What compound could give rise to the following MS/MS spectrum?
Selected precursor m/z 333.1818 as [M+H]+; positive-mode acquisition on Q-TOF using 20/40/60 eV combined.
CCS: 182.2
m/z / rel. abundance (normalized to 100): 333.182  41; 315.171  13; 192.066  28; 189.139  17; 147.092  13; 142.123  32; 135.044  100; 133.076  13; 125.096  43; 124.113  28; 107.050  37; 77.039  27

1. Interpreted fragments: 142.123 C8H16NO+, 135.044 C8H7O2+, 125.096 C8H13O+, 124.113 C8H14N+, 107.050 C7H7O+
2. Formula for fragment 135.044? C8H7O2+
3. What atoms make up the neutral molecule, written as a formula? C18H24N2O4
4. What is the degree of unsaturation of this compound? 8
5. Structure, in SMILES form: COc1cccc(C(=O)NCC(=O)NC2(C)CCOC2C2CC2)c1
6. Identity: N-(2-cyclopropyl-3-methyloxolan-3-yl)-2-[(3-methoxyphenyl)formamido]acetamide
